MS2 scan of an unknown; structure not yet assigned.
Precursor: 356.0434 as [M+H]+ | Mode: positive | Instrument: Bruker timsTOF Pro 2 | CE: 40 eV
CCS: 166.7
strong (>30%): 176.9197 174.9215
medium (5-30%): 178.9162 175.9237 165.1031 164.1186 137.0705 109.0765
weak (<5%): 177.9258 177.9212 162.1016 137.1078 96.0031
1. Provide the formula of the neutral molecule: C14H18BrN3OS
2. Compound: (2S,3S)-N-[(3-bromothiophen-2-yl)methyl]-2-(1-ethyl-1H-imidazol-2-yl)oxolan-3-amine
3. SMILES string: CCn1ccnc1C1OCCC1NCc1sccc1Br
